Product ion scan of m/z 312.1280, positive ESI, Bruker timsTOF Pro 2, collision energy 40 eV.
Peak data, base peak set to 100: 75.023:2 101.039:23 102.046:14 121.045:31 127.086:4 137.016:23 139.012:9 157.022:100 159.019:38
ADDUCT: [M+H]+
FORMULA: C15H19ClFN3O
SMILES: CC(NCc1nc(C(C)(C)C)no1)c1ccc(F)cc1Cl
